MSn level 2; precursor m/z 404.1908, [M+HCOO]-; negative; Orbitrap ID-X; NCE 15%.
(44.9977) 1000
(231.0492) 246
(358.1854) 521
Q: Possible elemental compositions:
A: C14H29N7S2 (0.0 ppm), C16H24F3N5O (-1.9 ppm), C18H27F2NO4 (+5.0 ppm); 19 CHNOPSFCl formulas within 5 ppm
Q: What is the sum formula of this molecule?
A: C16H24F3N5O
Q: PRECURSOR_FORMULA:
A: C17H25F3N5O3-
Q: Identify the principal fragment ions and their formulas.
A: 358.1854 C16H23F3N5O-
Q: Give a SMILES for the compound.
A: CC1(C)CCCN(C(=O)NCCNc2nccc(C(F)(F)F)n2)CC1
